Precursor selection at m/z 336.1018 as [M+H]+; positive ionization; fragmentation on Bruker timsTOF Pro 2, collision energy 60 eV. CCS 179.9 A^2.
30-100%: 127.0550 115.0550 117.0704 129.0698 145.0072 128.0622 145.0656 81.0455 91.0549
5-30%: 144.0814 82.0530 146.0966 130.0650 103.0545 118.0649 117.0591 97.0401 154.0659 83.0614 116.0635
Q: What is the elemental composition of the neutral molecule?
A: C15H17N3O4S
Q: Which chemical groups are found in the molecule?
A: carboxylic acid; sulfonamide; benzene ring; pyrrolidine; pyrazole
Q: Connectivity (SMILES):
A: Cc1[nH]ncc1S(=O)(=O)N1CC(C(=O)O)C(c2ccccc2)C1
